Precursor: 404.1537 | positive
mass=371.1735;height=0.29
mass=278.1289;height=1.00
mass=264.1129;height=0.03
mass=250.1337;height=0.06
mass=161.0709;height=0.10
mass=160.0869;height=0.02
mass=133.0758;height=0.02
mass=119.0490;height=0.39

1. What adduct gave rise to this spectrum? [M+H]+
2. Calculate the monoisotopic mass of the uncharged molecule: 403.1467
3. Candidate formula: C22H21N5OS
4. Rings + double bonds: 15
5. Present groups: amide; thioether; benzene ring; imidazole; pyrimidine
6. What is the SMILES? Cc1ccc(C(=O)Nc2ccc3c(c2)nc(CSc2nccc(C)n2)n3C)cc1
7. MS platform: Orbitrap ID-X
8. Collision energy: NCE 45
